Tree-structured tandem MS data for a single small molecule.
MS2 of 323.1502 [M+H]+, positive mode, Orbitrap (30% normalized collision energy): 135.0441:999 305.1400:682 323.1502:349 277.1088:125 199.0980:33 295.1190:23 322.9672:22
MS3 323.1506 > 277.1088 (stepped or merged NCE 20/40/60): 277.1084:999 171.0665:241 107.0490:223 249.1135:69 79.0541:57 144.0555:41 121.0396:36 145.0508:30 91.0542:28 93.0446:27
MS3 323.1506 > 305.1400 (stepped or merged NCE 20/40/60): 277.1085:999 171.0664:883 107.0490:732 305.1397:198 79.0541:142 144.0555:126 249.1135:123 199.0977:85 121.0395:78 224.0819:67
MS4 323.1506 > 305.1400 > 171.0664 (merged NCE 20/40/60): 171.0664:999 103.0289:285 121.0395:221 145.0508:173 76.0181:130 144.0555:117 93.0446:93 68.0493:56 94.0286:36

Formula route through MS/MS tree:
C18H19N4O2+ -(C2H6O)-> C16H13N4O+
C18H19N4O2+ -(H2O)-> C18H17N4O+ -(C9H10O)-> C9H7N4+
Q: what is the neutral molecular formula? C18H18N4O2
Please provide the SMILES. COc1ccccc1C(=O)Nc1cccn2nc(C3CCC3)nc12
Which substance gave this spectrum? N-{2-CYCLOBUTYL-[1,2,4]TRIAZOLO[1,5-A]PYRIDIN-8-YL}-2-METHOXYBENZAMIDE
